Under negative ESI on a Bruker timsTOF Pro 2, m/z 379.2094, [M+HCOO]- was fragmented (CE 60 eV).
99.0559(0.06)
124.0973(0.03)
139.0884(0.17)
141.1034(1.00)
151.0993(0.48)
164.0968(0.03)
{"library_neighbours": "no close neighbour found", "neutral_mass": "334.2117", "formula": "C16H26N6O2", "fragments": "151.0993 C7H11N4-; 141.1034 C7H13N2O-; 139.0884 C7H11N2O-; 99.0559 C4H7N2O-", "groups": "amide; piperidine", "smiles": "C1CCCCC1c1nnnn1CC(=O)N1CCCC(NC(C)=O)C1", "name": "N-{1-[2-(5-cyclohexyl-1H-1,2,3,4-tetrazol-1-yl)acetyl]piperidin-3-yl}acetamide"}
